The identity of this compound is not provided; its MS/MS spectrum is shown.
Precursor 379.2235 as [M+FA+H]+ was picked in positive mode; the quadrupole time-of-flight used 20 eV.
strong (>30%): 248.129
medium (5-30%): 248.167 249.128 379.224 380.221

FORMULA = C19H28N2O3
SMILES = COC(=O)c1ccccc1CCC(=O)N1CCCN(C(C)C)CC1
